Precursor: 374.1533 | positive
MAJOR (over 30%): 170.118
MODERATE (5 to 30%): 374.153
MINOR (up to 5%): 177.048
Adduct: [M+H]+
Candidate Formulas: C19H23N3O3S (0.0 ppm), C13H29Cl2N5OS (-2.6 ppm), C14H23F4N3O2S (+3.5 ppm); 44 CHNOPSFCl formulas within 5 ppm
Formula: C19H23N3O3S
Groups: ester, amide, tertiary amine, benzene ring, piperidine, thiazole
Smiles: CCOC(=O)C1CCCN(CC(=O)Nc2nc(-c3ccccc3)cs2)C1
Name: ethyl 1-{2-oxo-2-[(4-phenyl-1,3-thiazol-2-yl)amino]ethyl}piperidine-3-carboxylate
Instrument: Orbitrap ID-X
Collision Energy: NCE 30%
